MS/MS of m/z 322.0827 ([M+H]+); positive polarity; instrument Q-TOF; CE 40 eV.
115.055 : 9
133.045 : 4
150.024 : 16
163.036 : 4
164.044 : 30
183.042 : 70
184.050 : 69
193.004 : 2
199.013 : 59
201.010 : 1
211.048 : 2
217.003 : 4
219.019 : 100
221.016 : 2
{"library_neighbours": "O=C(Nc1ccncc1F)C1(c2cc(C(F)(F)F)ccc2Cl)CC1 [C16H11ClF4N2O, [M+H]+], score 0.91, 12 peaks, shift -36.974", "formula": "C14H15ClF3NO2", "smiles": "CC(O)CNC(=O)C1(c2cc(C(F)(F)F)ccc2Cl)CC1", "name": "1-[2-chloro-5-(trifluoromethyl)phenyl]-N-[(2R)-2-hydroxypropyl]cyclopropane-1-carboxamide"}
